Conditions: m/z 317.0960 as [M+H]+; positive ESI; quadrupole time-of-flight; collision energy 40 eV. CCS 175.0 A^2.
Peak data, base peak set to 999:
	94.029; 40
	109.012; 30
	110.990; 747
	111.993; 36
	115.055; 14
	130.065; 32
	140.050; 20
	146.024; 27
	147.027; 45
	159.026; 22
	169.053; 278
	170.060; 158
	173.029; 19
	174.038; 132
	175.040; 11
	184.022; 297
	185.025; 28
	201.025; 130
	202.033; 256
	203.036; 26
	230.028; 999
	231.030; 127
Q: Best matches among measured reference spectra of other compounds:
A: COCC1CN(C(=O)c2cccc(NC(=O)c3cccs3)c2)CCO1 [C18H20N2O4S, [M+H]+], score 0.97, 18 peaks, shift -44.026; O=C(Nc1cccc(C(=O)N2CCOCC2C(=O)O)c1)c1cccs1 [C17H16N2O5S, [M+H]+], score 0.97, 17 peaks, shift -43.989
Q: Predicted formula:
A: C16H16N2O3S
Q: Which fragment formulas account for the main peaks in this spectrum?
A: 230.028 C12H8NO2S+, 184.022 C11H6NS+, 110.990 C5H3OS+
Q: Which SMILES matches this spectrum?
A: O=C(Nc1cccc(C(=O)N2CCOCC2)c1)c1cccs1
